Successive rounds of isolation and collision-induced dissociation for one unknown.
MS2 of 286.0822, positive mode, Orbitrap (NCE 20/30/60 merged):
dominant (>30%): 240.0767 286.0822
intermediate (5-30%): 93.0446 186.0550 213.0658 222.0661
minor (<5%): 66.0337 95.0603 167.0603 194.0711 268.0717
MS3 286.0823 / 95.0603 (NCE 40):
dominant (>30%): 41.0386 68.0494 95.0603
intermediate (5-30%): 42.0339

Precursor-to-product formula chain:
C14H12N3O4+, minus C9H5NO4 gives C5H7N2+
ADDUCT: [M+H]+
FORMULA: C14H11N3O4
CLASS: Organic acids and derivatives > Carboxylic acids and derivatives > Amino acids, peptides, and analogues
SMILES: O=C(O)C(Cc1cnc[nH]1)N1C(=O)c2ccccc2C1=O
NAME: phathalic-anhydride L-histidine
